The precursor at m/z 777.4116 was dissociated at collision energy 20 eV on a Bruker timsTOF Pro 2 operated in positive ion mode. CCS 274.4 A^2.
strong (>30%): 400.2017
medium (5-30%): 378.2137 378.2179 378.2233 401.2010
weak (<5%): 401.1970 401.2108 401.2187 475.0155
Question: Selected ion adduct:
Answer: [2M+Na]+
Question: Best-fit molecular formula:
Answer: C23H27N3O2
